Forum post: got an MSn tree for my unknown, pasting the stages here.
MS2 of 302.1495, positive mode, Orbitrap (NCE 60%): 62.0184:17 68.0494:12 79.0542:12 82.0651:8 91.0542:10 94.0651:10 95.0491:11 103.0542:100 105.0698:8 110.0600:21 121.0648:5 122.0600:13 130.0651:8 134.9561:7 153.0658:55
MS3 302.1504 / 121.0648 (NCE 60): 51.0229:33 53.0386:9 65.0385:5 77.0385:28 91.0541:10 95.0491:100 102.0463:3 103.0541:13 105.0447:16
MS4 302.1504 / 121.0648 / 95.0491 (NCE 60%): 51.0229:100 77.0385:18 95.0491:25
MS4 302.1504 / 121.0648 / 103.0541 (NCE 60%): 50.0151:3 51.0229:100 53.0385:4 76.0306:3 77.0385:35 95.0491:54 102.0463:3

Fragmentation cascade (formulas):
C16H20N3O3+, minus C8H11N3O2 gives C8H9O+, minus C2H2 gives C6H7O+
C16H20N3O3+, minus C8H11N3O2 gives C8H9O+, minus H2O gives C8H7+
ADDUCT: [M+H]+
FORMULA: C16H19N3O3
SMILES: c1(C(O)CN2CCC(c3cc(=O)[nH]c(=O)[nH]3)C2)ccccc1
